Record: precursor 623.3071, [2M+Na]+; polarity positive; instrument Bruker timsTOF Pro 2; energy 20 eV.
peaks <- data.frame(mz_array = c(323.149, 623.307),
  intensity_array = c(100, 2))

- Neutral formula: C16H20N4O2
- PRECURSOR_FORMULA: C32H40N8NaO4+
